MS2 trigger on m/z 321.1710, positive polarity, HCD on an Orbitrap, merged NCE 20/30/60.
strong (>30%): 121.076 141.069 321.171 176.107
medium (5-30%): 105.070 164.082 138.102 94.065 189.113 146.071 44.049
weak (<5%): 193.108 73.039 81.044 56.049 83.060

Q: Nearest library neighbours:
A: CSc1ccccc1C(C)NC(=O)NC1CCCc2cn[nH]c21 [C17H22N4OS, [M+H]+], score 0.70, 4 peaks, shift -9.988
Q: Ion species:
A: [M+H]+
Q: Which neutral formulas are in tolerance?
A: C19H20N4O (0.0 ppm), C15H25FO6 (+0.6 ppm), C11H22ClFN8 (-0.9 ppm), C19H28S2 (+1.5 ppm), C12H17FN10 (+4.9 ppm); 15 CHNOPSFCl formulas within 5 ppm
Q: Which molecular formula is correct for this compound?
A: C19H20N4O
Q: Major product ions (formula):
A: 193.108 C9H13N4O+, 164.082 C8H10N3O+, 146.071 C8H8N3+, 141.069 C11H9+, 138.102 C7H12N3+, 121.076 C7H9N2+, 94.065 C6H8N+, 44.049 C2H6N+
Q: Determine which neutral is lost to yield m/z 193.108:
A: C10H8
Q: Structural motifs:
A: urea, benzene ring, pyrazole
Q: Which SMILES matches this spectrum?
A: O=C(NCc1cccc2ccccc12)NC1CCn2nccc2C1
